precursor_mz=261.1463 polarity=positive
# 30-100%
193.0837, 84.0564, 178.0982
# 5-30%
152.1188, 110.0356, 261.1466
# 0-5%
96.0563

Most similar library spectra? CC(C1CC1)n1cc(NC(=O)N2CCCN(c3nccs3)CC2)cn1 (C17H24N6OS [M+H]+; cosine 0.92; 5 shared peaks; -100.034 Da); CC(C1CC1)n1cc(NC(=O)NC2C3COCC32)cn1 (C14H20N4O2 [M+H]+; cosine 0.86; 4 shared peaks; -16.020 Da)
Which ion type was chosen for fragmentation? [M+H]+
Give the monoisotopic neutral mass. 260.1386
Proposed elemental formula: C12H16N6O
From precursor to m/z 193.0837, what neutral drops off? C5H8
What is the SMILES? n1[nH]ccc1NC(=O)Nc1ccnn1C(C)C1CC1
MS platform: Bruker timsTOF Pro 2
Energy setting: 20 eV
Collision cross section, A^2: 159.3
